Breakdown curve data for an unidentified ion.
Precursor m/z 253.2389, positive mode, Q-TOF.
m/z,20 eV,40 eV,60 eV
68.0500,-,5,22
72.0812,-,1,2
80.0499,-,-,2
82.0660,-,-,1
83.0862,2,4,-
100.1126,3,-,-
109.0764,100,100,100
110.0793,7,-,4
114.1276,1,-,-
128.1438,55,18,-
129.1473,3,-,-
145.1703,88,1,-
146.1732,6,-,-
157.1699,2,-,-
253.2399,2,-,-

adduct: [M+H]+
fragments: 145.1703 C8H21N2+; 128.1438 C8H18N+; 109.0764 C6H9N2+; 68.0500 C4H6N+
formula: C14H28N4
smiles: Cc1n[nH]c(C)c1CNCC(CC(C)C)N(C)C
